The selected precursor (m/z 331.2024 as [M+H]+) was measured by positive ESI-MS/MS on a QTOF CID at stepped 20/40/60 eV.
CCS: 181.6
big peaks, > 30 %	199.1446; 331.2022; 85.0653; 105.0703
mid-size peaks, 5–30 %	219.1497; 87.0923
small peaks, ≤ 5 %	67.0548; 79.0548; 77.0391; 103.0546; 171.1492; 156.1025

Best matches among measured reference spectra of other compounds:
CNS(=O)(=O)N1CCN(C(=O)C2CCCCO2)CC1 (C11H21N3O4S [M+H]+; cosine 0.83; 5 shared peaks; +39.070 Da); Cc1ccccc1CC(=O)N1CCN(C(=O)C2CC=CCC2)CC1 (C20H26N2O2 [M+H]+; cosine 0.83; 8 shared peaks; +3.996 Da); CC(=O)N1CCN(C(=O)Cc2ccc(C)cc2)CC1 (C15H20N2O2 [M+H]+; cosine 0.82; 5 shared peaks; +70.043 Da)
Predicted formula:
C19H26N2O3
Precursor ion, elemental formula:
C19H27N2O3+
Sum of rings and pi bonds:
8
Structural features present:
amide; benzene ring; piperazine
Suggested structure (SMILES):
Cc1ccc(CC(=O)N2CCN(C(=O)C3CCCCO3)CC2)cc1
Proposed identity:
2-(4-methylphenyl)-1-[4-(oxane-2-carbonyl)piperazin-1-yl]ethan-1-one
